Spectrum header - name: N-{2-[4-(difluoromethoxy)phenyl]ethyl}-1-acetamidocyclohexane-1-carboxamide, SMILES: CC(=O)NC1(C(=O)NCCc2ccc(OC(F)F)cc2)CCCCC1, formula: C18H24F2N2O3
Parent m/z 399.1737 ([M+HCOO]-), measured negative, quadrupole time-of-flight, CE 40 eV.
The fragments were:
<mz_array>141.1036 157.0475 165.1024 183.1143 311.1588 353.1677</mz_array>
<intensity_array>552 559 175 530 999 55</intensity_array>
